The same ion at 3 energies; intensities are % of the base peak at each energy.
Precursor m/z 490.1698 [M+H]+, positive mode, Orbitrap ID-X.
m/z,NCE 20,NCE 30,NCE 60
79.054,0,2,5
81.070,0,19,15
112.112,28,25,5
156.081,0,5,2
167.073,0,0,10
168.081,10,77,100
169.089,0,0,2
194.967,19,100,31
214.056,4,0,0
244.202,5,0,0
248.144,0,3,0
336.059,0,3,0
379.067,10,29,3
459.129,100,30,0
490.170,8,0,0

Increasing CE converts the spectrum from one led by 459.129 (C27H24ClN2OS+) to one led by 168.081 (C12H10N+).
fragments	459.129 C27H24ClN2OS+, 379.067 C21H16ClN2OS+, 194.967 C9H4ClOS+, 168.081 C12H10N+, 112.112 C7H14N+, 81.070 C6H9+
formula	C28H28ClN3OS
class	Organoheterocyclic compounds > Pyridines and derivatives > Phenylpyridines
smiles	CNC1CCC(N(Cc2cccc(-c3ccncc3)c2)C(=O)c2sc3ccccc3c2Cl)CC1
